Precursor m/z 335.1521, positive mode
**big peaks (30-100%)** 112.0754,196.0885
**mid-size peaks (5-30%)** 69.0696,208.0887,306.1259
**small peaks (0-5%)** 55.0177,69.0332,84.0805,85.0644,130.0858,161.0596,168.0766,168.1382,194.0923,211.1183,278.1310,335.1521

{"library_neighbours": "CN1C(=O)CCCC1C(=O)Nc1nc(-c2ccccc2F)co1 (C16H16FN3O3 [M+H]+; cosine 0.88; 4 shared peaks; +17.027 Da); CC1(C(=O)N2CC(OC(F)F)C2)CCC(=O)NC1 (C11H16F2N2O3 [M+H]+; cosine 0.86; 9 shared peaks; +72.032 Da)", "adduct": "[M+H]+", "candidate_formulas": "C18H23ClN2O2 (+0.1 ppm), C9H25ClFN6O2P (-0.3 ppm), C13H26ClF3N2S (-2.7 ppm), C11H20ClFN8O (+4.7 ppm); 26 CHNOPSFCl formulas within 5 ppm", "formula": "C18H23ClN2O2", "smiles": "c1(Cl)cccc(C2CCN(C(=O)C3(C)CCC(=O)NC3)CC2)c1", "name": "5-[4-(3-chlorophenyl)piperidine-1-carbonyl]-5-methylpiperidin-2-one", "instrument": "Orbitrap ID-X", "collision_energy": "30% (normalized)"}
